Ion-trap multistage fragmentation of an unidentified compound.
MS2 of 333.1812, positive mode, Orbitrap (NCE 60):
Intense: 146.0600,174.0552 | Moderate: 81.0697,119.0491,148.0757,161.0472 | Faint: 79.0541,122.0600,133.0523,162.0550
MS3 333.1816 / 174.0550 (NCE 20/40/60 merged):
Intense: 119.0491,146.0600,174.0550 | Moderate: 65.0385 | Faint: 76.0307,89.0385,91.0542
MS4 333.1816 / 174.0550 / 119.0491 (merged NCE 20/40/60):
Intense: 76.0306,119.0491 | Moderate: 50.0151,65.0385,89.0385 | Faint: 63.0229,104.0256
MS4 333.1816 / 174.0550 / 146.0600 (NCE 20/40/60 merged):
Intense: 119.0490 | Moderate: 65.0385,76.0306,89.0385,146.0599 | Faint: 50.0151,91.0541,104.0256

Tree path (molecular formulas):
C18H25N2O4+, minus C8H17NO2 gives C10H8NO2+, minus C2HNO gives C8H7O+
C18H25N2O4+, minus C8H17NO2 gives C10H8NO2+, minus CO gives C9H8NO+
Q: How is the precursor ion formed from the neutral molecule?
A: [M+H]+
Q: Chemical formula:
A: C18H24N2O4
Q: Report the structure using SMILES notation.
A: COc1ccc2cc(C(=O)NCC3(OCCO)CCCC3)[nH]c2c1
